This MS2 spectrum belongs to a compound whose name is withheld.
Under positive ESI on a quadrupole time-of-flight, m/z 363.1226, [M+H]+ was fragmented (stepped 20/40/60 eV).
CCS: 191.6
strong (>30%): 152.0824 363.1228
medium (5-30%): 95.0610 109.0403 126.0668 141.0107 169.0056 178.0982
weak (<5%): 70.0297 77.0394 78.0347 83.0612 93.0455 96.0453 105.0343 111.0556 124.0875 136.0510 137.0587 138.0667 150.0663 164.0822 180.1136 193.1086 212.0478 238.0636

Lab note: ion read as [M+H]+, so M = 363.1226 - 1.0073 = 362.1153 Da.
Accurate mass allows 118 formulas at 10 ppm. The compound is C17H19ClN4O3 (+2.1 ppm, 10 rings plus double bonds).
Main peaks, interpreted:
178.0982 C9H12N3O+, loss of C8H8ClNO2
169.0056 C8H6ClO2+, loss of C9H14N4O
152.0824 C7H10N3O+, loss of C10H10ClNO2
141.0107 C7H6ClO+, loss of C10H14N4O2
126.0668 C5H8N3O+, loss of C12H12ClNO2
109.0403 C5H5N2O+, loss of C12H15ClN2O2
95.0610 C5H7N2+, loss of C12H13ClN2O3
Formula C17H19ClN4O3 - structure COc1ccnc(N2CCN(Cc3ccc(C(=O)O)c(Cl)c3)CC2)n1.
